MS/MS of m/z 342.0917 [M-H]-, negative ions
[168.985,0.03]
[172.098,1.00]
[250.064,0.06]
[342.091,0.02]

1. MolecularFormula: C16H19ClFNO4
2. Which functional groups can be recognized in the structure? carboxylic acid, amide, benzene ring, aryl fluoride, aryl chloride
3. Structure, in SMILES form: O=C(O)CCN(CC1CCCO1)C(=O)Cc1c(F)cccc1Cl
4. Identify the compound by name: 3-[2-(2-chloro-6-fluorophenyl)-N-[(oxolan-2-yl)methyl]acetamido]propanoic acid
5. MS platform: Bruker timsTOF Pro 2
6. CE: 20 eV
7. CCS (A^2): 182.4
